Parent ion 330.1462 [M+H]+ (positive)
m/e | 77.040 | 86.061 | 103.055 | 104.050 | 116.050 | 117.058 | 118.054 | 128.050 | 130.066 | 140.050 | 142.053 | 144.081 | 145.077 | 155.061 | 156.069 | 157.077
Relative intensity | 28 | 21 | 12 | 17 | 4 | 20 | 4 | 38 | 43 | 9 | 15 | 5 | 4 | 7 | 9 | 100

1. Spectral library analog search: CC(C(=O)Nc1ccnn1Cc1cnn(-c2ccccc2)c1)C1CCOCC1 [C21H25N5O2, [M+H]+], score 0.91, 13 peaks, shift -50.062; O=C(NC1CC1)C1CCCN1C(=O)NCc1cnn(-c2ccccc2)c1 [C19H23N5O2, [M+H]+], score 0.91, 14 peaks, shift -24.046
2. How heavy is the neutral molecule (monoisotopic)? 329.1376
3. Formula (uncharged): C17H19N3O4
4. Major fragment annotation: 157.077 C10H9N2+; 156.069 C10H8N2+; 155.061 C10H7N2+; 142.053 C9H6N2+; 140.050 C10H6N+; 128.050 C9H6N+; 86.061 C4H8NO+; 77.040 C6H5+
5. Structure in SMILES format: O=C(O)C1COCCN1C(=O)CCc1cnn(-c2ccccc2)c1
6. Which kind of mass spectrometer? Bruker timsTOF Pro 2
7. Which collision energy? 60 eV
